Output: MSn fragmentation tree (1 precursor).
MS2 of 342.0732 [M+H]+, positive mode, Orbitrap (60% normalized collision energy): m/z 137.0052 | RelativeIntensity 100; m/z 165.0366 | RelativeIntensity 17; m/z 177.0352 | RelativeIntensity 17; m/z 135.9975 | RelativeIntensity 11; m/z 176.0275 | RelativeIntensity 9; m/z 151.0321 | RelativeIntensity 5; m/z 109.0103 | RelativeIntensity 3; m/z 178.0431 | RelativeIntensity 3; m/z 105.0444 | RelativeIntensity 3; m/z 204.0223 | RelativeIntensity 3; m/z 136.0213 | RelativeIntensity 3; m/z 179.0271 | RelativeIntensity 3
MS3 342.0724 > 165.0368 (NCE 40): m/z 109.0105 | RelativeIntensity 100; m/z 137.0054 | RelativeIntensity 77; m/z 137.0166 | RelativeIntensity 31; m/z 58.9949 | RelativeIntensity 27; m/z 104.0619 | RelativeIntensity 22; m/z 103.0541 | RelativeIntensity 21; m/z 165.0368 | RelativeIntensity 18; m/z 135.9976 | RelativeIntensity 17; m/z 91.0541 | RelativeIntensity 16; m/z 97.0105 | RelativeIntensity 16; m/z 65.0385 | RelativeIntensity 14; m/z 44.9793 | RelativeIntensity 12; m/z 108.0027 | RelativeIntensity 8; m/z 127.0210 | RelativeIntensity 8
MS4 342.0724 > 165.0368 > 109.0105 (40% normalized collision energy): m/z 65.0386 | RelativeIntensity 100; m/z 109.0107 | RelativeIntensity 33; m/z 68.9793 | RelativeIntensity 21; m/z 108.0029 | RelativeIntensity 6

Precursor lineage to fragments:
C17H16N3OS2+ -(C8H7N3S)-> C9H9OS+ -(C3H4O)-> C6H5S+
- Formula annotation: C17H15N3OS2
- Give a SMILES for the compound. CCSc1ccc(C(=O)Nc2nc(-c3cccnc3)cs2)cc1
